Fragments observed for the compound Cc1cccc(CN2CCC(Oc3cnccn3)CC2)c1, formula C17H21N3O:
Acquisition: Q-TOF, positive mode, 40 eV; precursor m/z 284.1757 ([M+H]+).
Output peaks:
77.040 (6), 79.055 (7), 103.055 (6), 105.071 (100)
